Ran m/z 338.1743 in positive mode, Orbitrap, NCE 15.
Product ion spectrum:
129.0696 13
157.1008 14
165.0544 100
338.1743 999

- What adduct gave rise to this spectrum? [M+H]+
- Neutral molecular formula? C21H23NO3
- Top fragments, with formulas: 165.0544 C9H9O3+
- Report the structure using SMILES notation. COc1cc(OC)cc(C(=O)N2CC3(CC(c4ccccc4)C3)C2)c1
